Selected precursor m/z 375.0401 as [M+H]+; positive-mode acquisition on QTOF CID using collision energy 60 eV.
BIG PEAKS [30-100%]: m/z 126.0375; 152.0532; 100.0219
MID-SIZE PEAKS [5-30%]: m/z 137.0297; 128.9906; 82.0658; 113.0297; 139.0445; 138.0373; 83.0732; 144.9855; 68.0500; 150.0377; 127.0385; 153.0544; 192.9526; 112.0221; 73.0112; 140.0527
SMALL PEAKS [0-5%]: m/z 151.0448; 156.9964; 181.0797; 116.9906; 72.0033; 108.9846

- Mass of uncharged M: 374.0326
- Precursor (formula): C15H17ClFN2O2S2+
- For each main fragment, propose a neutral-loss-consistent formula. 152.0532 C8H10NS+; 138.0373 C7H8NS+; 128.9906 C6H3ClF+; 126.0375 C6H8NS+; 100.0219 C4H6NS+; 83.0732 C5H9N+; 82.0658 C5H8N+; 68.0500 C4H6N+
- Annotate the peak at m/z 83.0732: C5H9N+
- Identify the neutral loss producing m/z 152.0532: C7H7ClFNO2S
- Neutral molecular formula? C15H16ClFN2O2S2
- How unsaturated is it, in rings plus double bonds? 8
- Can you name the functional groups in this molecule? sulfonamide; benzene ring; piperidine; thiazole; aryl fluoride; aryl chloride
- Candidate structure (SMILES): Cc1csc(C2CCCN(S(=O)(=O)c3c(F)cccc3Cl)C2)n1
